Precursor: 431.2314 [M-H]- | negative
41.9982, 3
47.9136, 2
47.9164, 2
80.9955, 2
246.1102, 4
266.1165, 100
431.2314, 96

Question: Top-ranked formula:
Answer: C22H32F4N2O2
Question: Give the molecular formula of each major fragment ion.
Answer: 41.9982 CNO-
Question: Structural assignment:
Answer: CC(NC(=O)C(F)(F)C(F)(F)C(=O)NC(C)C1CC2CCC1C2)C1CC2CCC1C2
Question: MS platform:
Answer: Orbitrap ID-X
Question: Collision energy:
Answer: NCE 20%
